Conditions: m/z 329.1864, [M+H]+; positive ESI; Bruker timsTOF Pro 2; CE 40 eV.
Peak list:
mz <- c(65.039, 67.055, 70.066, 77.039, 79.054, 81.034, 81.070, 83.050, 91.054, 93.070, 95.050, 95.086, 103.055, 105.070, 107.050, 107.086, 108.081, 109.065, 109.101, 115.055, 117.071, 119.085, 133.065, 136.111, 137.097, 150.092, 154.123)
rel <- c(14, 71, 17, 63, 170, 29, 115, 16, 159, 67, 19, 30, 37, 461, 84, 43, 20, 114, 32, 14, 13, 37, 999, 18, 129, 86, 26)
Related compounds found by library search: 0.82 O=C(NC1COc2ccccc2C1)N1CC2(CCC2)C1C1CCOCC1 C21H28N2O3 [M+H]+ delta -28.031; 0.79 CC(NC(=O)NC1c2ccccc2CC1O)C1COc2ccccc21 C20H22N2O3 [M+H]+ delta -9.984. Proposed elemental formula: C19H24N2O3. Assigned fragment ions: 133.065 C9H9O+; 105.070 C8H9+; 79.054 C6H7+. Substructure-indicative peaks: 91.054 = benzyl/tropylium; 77.039 = phenyl. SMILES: c12ccccc1CC(NC(=O)NC1C3CCOC3C13CCC3)CO2.
